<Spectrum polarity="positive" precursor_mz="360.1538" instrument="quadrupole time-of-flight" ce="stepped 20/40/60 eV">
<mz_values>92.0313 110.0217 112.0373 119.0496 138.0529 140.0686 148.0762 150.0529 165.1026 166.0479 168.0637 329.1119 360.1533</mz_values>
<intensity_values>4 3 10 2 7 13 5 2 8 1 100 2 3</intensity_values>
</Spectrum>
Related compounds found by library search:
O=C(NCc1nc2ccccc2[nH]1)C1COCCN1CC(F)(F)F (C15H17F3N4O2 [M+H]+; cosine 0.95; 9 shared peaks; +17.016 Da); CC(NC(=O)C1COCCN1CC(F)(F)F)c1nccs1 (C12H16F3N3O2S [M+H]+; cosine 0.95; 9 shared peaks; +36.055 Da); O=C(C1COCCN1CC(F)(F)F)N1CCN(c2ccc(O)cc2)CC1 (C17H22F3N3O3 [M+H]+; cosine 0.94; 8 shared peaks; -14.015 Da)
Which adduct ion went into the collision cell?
[M+H]+
Calc. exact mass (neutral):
359.1457
Empirical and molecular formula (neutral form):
C16H20F3N3O3
What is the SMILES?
CNC(=O)c1cccc(CNC(=O)C2COCCN2CC(F)(F)F)c1
